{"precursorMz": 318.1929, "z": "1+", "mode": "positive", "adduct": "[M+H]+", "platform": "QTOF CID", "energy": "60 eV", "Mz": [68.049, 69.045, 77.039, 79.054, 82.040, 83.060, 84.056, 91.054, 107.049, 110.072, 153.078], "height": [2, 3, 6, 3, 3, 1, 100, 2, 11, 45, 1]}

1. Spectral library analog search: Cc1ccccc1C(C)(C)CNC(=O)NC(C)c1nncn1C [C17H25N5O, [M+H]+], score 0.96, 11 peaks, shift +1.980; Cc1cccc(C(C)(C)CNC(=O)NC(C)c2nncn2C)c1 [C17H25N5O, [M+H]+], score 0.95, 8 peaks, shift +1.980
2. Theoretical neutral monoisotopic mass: 317.1852
3. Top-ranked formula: C16H23N5O2
4. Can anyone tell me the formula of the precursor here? C16H24N5O2+
5. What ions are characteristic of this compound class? 77.039 = phenyl
6. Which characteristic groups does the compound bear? urea, benzene ring
7. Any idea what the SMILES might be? CCCOc1cccc(CNC(=O)NC(C)c2nncn2C)c1
